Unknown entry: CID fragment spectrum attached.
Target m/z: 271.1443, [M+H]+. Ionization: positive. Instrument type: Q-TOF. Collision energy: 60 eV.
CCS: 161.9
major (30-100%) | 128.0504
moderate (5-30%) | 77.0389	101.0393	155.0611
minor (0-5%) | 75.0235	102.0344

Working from [M+H]+: M = 271.1443 - 1.0073 = 270.1370 Da.
At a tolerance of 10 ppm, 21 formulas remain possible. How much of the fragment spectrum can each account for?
C7H20FN6O2P +0.3 ppm, 91%
C16H18N2O2 +0.7 ppm, 100%
C8H22N4O4S +3.1 ppm, 78%
C9H15FN8O +6.4 ppm, 30%
The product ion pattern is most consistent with C16H18N2O2 (mass error +0.7 ppm, RDBE 9).
Working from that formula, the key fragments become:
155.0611 C10H7N2+, loss of C6H12O2
128.0504 C9H6N+, loss of C7H13NO2
77.0389 C6H5+, loss of C10H14N2O2; phenyl
Matched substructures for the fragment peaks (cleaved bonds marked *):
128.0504 *c1nccc2ccccc12
The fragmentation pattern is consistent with CC1(C)COCCN1C(=O)c1nccc2ccccc12, formula C16H18N2O2.
